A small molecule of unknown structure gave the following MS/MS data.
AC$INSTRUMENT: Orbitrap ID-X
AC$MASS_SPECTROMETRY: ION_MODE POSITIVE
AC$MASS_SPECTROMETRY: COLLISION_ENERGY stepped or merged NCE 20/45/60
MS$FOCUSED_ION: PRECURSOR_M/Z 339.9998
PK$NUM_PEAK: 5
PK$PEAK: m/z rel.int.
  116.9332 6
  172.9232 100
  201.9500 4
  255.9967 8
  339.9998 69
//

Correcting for [M+H]+, the parent compound comes out at 339.9998 - 1.0073 = 338.9925 Da.
Elemental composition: C14H14BrNO2S, -1.0 ppm, RDBE 8.
Breaking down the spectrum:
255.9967 C10H11BrNO2+, loss of C4H4S
201.9500 C6H5BrNO2+, loss of C8H10S
172.9232 C5H2BrO2+, loss of C9H13NS
116.9332 C3H2Br+, loss of C11H13NO2S
Cleavage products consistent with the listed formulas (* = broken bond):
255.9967 *C1CCN(C(=O)c2ccc(Br)o2)CC1
172.9232 *C(=O)c1ccc(Br)o1
With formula C14H14BrNO2S, the structure that explains the spectrum is c1csc(C2CCN(C(=O)c3ccc(Br)o3)CC2)c1.
